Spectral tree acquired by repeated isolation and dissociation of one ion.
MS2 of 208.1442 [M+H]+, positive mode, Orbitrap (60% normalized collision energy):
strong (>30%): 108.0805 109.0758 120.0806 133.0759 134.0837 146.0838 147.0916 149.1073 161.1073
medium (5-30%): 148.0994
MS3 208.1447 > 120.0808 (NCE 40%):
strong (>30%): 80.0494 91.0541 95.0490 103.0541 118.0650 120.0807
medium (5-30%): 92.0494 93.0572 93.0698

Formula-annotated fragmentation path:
C11H18N3O+ -(C3H8N2O)-> C8H10N+
Anyone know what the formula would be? C11H17N3O. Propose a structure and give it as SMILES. Cn1cnc2c1CCNC21CCOCC1.
